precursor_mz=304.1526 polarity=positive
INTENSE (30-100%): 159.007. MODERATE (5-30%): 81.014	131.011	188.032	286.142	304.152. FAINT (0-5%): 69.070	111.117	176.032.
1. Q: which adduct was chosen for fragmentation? [M+H]+
2. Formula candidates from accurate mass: C15H20F3NO2 (+2.3 ppm), C8H23FN5O4P (-6.1 ppm), C18H19F2NO (+6.1 ppm); 26 CHNOPSFCl formulas within 10 ppm
3. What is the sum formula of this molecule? C15H20F3NO2
4. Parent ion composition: C15H21F3NO2+
5. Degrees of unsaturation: 5
6. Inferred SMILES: c1(C(=O)NCC(CCO)CC(C)C)cc(F)c(F)c(F)c1
7. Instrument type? Bruker timsTOF Pro 2
8. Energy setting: 20/40/60 eV combined
9. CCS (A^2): 170.0
